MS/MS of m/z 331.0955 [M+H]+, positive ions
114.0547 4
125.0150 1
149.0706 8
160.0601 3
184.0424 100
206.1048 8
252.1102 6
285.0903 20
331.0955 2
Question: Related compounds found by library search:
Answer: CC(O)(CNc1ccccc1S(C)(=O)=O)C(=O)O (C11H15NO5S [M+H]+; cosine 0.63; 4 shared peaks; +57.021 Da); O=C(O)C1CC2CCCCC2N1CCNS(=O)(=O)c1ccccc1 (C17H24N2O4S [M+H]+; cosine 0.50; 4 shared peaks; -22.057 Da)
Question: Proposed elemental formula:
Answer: C13H18N2O6S
Question: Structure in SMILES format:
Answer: c1cccc(NS(C)(=O)=O)c1CNC(=O)C(C)(OC)C(=O)O
Question: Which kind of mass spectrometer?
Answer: Orbitrap ID-X
Question: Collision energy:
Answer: 20% (normalized)
